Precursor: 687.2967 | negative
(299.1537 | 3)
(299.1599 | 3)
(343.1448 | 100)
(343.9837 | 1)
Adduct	[2M-H]-
Formula	C19H21FN2O3
Instrument	Bruker timsTOF Pro 2
Collision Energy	40 eV
Ccs	253.5
